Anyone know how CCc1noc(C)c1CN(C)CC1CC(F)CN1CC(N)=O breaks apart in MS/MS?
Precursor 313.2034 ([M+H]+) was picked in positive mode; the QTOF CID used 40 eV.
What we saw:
80.049 , 36
82.065 , 45
94.065 , 248
96.045 , 1000
102.071 , 50
114.072 , 672
124.076 , 47
130.066 , 125
137.072 , 28
139.087 , 63
159.093 , 478
190.136 , 57
Ion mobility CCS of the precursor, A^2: 166.1
